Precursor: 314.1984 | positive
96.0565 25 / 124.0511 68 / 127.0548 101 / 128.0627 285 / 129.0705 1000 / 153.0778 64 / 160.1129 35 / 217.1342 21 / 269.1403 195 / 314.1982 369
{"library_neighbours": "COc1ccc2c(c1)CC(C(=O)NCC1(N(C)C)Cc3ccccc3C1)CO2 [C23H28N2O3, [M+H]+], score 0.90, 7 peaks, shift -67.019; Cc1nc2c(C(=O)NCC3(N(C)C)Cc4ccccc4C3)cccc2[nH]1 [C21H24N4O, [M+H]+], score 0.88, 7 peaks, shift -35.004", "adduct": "[M+H]+", "candidate_formulas": "C17H23N5O (+2.8 ppm), C17H31NS2 (+4.3 ppm), C11H25F2N5O3 (-4.5 ppm), C11H28ClN5O3 (+9.8 ppm); 16 CHNOPSFCl formulas within 10 ppm", "formula": "C17H23N5O", "fragments": "269.1403 C15H17N4O+; 160.1129 C11H14N+; 153.0778 C6H9N4O+; 129.0705 C10H9+; 128.0627 C10H8+; 127.0548 C10H7+; 124.0511 C5H6N3O+", "groups": "amide; tertiary amine; benzene ring", "name": "N-{[2-(dimethylamino)-2,3-dihydro-1H-inden-2-yl]methyl}-1-ethyl-1H-1,2,3-triazole-5-carboxamide", "smiles": "C1c2ccccc2CC1(CNC(=O)c1cnnn1CC)N(C)C", "instrument": "Bruker timsTOF Pro 2", "collision_energy": "20/40/60 eV combined", "ccs": "180.1"}
